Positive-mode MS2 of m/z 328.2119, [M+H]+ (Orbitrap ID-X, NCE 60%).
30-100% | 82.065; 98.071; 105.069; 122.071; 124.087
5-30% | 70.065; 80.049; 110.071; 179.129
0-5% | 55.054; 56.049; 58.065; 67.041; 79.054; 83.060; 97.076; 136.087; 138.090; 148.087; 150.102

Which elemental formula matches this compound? C18H25N5O. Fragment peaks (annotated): 124.087 C6H10N3+, 122.071 C6H8N3+, 105.069 C8H9+, 98.071 C4H8N3+, 82.065 C5H8N+. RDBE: 9. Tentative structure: Cc1ccc(CNC(=O)CN2CCN(c3nccn3C)CC2)cc1.
